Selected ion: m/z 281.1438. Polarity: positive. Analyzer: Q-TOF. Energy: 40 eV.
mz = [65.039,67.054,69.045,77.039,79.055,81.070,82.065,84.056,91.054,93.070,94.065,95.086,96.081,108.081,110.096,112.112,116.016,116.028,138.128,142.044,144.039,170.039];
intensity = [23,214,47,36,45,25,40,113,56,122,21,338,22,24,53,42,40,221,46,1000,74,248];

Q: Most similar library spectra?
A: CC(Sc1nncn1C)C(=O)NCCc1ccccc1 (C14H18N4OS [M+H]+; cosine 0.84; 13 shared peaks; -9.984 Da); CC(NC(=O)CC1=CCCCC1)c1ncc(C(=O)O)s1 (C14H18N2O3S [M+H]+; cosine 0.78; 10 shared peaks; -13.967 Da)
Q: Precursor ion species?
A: [M+H]+
Q: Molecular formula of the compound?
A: C13H20N4OS
Q: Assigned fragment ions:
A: 170.039 C6H8N3OS+, 142.044 C5H8N3S+, 116.028 C3H6N3S+, 95.086 C7H11+, 93.070 C7H9+, 91.054 C7H7+, 84.056 C3H6N3+, 67.054 C5H7+
Q: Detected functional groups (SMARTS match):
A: amide; thioether
Q: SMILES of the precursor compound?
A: CC(Sc1nncn1C)C(=O)NCC1(C2CC2)CC1
